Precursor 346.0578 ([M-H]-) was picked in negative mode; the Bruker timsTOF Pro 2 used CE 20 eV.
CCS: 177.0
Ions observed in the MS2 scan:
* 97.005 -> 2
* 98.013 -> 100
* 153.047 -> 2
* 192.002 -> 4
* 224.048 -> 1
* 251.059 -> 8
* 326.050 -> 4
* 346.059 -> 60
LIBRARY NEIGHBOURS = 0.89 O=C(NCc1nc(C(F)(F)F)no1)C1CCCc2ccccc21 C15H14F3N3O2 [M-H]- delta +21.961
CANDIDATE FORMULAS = C14H13ClF3N3O2 (+0.7 ppm), C17H15ClFN3S (-2.4 ppm), C18H10FN5S (+2.8 ppm), C11H19F2NO5S2 (-6.3 ppm); 97 CHNOPSFCl formulas within 10 ppm
FORMULA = C14H13ClF3N3O2
RDBE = 8
SMILES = CC(C)(C(=O)NCc1nc(C(F)(F)F)no1)c1cccc(Cl)c1
